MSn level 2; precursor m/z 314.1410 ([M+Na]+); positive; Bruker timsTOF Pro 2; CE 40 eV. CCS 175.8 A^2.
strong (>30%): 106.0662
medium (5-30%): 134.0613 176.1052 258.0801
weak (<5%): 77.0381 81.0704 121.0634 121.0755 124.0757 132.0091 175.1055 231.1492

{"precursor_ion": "C13H25NNaO4S+", "formula": "C13H25NO4S", "groups": "amide, sulfone, alcohol", "smiles": "C(CNC(=O)C1(O)CCCCC1)S(=O)(=O)C(C)(C)C"}
